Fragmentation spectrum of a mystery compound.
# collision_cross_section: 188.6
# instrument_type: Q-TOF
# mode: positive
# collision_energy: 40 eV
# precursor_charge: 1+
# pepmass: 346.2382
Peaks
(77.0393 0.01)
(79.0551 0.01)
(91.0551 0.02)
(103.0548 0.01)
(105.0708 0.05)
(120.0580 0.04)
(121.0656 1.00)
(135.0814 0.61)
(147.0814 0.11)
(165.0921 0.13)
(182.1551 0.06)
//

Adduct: [M+H]+
Formula: C21H31NO3
Smiles: COc1ccc(C(CCO)NC(=O)C2CCCC3CCCCC32)cc1
